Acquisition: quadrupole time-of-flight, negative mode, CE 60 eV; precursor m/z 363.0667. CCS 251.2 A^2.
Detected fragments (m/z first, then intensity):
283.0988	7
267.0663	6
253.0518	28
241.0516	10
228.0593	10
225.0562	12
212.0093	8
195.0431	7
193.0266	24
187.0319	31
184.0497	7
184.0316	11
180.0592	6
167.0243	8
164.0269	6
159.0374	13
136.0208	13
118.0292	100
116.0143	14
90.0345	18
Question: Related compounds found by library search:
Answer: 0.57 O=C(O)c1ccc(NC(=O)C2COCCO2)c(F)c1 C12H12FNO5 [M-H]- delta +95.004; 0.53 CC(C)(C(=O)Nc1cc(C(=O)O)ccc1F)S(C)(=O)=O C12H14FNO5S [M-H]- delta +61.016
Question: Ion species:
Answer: [M-H]-
Question: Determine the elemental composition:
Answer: C16H14ClFN4O3
Question: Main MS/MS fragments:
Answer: 283.0988 C15H12FN4O-; 136.0208 C7H3FNO-; 118.0292 C7H4NO-; 116.0143 C7H2NO-; 90.0345 C6H4N-
Question: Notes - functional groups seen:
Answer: carboxylic acid; amide; benzene ring; pyrrolidine; pyrimidine; aryl fluoride; aryl chloride
Question: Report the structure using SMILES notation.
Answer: O=C(O)c1ccc(F)c(NC(=O)c2nc(N3CCCC3)ncc2Cl)c1
